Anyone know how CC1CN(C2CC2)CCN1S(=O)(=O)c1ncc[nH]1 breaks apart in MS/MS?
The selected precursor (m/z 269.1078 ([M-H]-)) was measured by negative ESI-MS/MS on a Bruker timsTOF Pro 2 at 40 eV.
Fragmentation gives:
Big peaks, >30% at m/z 82.0164; 129.9838 [C3H2N2O2S-].
Mid-size peaks, 5-30% at m/z 66.0216 [C3H2N2-]; 146.0027 [C3H4N3O2S-]; 239.0616 [C9H11N4O2S-]; 241.0764 [C9H13N4O2S-].
Small peaks, <5% at m/z 77.9646 [NO2S-]; 127.9916 [C3H2N3OS-]; 172.0192 [C5H6N3O2S-].
Collision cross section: 159.9
